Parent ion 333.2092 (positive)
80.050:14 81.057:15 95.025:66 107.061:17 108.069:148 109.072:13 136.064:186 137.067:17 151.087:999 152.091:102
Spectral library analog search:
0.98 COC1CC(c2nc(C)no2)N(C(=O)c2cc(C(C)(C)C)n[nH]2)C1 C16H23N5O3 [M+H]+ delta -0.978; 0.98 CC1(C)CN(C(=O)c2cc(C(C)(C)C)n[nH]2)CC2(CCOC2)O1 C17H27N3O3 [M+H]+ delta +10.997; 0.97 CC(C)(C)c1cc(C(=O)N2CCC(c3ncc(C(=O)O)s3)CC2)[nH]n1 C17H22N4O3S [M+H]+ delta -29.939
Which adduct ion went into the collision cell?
[M+H]+
How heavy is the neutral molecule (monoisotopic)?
332.2012
Which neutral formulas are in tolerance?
C10H27ClF2N8 (+1.2 ppm), C18H25FN4O (+2.1 ppm), C21H24N4 (+5.5 ppm), C13H25F5N4 (+6.0 ppm); 21 CHNOPSFCl formulas within 10 ppm
Neutral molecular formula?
C18H25FN4O
Write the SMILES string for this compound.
CN(C)C(CNC(=O)c1cc(C(C)(C)C)n[nH]1)c1cccc(F)c1
Instrument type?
Bruker timsTOF Pro 2
Collision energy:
60 eV
Collision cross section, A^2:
188.1
